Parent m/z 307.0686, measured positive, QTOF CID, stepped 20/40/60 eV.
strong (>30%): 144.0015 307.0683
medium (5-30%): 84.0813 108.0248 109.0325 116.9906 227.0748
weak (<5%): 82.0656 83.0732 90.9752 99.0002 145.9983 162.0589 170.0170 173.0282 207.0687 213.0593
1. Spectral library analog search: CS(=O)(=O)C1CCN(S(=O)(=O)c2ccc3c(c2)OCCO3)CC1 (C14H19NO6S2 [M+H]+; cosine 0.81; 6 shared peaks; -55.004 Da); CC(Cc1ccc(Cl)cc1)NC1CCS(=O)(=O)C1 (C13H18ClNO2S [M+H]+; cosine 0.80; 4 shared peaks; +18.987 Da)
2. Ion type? [M+H]+
3. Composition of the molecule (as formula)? C12H16ClFN2O2S
4. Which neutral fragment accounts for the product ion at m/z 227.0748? CH4O2S
5. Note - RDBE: 5
6. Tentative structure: CS(=O)(=O)C1CCCN(Cc2c(Cl)ccnc2F)C1
7. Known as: 4-chloro-2-fluoro-3-[(3-methanesulfonylpiperidin-1-yl)methyl]pyridine
